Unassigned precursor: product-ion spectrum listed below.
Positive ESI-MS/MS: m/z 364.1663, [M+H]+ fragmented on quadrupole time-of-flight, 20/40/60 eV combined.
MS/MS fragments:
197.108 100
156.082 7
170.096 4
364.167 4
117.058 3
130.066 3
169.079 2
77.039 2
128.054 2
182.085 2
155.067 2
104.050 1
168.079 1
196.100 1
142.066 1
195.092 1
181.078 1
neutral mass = 363.1583
fragments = 197.108 C13H13N2+
formula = C21H21N3O3
rdbe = 13
groups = amide; benzene ring; pyrazole
smiles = C(N)(=O)COc1ccc(OCc2nn(-c3ccccc3)c3c2CCC3)cc1
name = 2-[4-({1-phenyl-1H,4H,5H,6H-cyclopenta[c]pyrazol-3-yl}methoxy)phenoxy]acetamide
